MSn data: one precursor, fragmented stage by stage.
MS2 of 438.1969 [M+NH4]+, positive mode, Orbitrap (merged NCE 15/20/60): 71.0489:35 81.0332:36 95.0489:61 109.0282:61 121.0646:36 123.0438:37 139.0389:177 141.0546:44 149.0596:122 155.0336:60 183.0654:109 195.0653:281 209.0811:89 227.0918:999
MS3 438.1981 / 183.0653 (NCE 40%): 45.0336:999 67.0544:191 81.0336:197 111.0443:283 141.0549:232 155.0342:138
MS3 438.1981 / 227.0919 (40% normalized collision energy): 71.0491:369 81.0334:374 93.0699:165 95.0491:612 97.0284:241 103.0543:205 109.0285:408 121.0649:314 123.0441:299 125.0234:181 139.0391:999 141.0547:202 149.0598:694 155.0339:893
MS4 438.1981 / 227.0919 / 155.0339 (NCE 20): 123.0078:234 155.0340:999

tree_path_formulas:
C18H32NO11+, minus C9H21NO7 gives C9H11O4+
C18H32NO11+, minus C7H17NO6 gives C11H15O5+, minus C4H8O gives C7H7O4+
Formula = C18H28O11
Smiles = COC(=O)C1=COC(OC2OC(CO)C(O)C(O)C2O)C2C(C)OC(OC)CC12
Reported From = Cornus officinalis, Sarracenia purpurea, Sarracenia alata
